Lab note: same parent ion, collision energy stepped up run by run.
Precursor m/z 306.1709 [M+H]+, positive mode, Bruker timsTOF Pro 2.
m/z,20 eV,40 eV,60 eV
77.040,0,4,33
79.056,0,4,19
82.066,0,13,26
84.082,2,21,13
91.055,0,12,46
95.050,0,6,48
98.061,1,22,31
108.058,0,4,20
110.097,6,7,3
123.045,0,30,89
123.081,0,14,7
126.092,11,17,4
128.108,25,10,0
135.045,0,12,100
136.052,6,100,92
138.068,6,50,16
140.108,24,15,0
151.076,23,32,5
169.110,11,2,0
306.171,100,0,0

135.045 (C8H7O2+) becomes the base peak at high energy, while 306.171 (C17H24NO4+) holds that role at low energy.
{"fragments": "169.110 C9H15NO2+; 151.076 C9H11O2+; 140.108 C8H14NO+; 138.068 C8H10O2+; 136.052 C8H8O2+; 135.045 C8H7O2+; 128.108 C7H14NO+; 126.092 C7H12NO+", "formula": "C17H23NO4", "smiles": "COc1cc(C)ccc1OCC(=O)N1CCOC(C2CC2)C1"}
